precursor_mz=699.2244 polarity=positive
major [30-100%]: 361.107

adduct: [2M+Na]+
formula: C18H15FN4O2
fragments: 361.107 C18H15FN4NaO2+
smiles: O=C(NC1CCN(c2ccccc2F)C1=O)c1cccc2cn[nH]c12
instrument: Bruker timsTOF Pro 2
collision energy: 60 eV
ccs: 248.5
